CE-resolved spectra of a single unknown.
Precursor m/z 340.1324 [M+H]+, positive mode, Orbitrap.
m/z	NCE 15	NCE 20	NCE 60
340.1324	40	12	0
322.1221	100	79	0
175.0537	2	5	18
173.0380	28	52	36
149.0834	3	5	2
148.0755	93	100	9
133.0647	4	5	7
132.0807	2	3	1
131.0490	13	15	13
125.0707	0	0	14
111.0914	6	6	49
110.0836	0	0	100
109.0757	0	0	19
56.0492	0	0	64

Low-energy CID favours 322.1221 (C15H20N3O3S+), whereas high-energy CID favours 110.0836 (C6H10N2+).
Main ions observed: 322.1221 C15H20N3O3S+; 175.0537 C6H11N2O2S+; 173.0380 C6H9N2O2S+; 148.0755 C9H10NO+; 131.0490 C9H7O+; 111.0914 C6H11N2+; 110.0836 C6H10N2+; 109.0757 C6H9N2+. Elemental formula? C15H21N3O4S. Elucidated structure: Cc1nn(C)c(C)c1S(=O)(=O)NCC1(O)CCCc2occc21.
